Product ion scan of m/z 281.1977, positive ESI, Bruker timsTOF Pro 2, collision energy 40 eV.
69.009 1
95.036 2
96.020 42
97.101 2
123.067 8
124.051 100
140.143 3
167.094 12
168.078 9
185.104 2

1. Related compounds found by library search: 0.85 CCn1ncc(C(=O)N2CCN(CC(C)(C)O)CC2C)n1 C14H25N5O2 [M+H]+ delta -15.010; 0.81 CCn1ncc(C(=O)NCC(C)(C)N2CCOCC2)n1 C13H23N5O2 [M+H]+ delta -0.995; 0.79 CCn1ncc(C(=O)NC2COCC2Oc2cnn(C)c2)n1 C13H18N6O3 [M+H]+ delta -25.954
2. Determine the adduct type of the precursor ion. [M+H]+
3. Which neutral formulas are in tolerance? C14H24N4O2 (+1.8 ppm), C11H25FN4O3 (-2.3 ppm), C12H29N2O3P (-4.1 ppm), C9H25ClN8 (+4.8 ppm), C13H28O6 (+6.5 ppm); 6 CHNOPSFCl formulas within 10 ppm
4. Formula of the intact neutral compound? C14H24N4O2
5. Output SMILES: CCn1ncc(C(=O)N(CCO)CC2CCCCC2)n1
